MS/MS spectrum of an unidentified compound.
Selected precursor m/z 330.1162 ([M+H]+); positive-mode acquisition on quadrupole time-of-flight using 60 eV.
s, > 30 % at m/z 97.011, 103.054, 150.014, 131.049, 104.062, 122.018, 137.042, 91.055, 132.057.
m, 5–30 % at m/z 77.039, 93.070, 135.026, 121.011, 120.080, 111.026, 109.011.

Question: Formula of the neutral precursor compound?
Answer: C18H19NO3S
Question: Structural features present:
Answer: carboxylic acid; amide; benzene ring; thiophene
Question: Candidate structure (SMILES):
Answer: Cc1ccsc1C1CC1C(=O)NC(Cc1ccccc1)C(=O)O
